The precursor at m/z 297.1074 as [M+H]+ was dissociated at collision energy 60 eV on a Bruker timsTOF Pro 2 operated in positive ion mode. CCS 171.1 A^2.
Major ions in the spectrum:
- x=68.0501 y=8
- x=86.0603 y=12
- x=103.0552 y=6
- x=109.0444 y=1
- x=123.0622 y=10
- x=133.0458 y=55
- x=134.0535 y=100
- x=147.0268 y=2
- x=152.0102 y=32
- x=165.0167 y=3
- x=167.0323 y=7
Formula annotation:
C14H17FN2O2S
In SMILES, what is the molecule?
O=C(NC1CCSc2c(F)cccc21)C1CC(O)CN1
